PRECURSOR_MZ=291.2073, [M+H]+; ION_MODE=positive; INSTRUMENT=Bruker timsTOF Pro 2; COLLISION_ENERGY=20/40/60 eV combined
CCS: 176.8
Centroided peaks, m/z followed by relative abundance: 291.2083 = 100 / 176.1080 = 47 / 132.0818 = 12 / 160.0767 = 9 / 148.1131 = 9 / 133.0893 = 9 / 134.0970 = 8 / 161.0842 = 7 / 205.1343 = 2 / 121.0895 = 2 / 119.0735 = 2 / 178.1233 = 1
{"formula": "C17H26N2O2", "rdbe": "6", "groups": "amide; alcohol; pyridine", "smiles": "CCc1nc(C(C)C)ccc1C(=O)NCCC1(CO)CC1"}
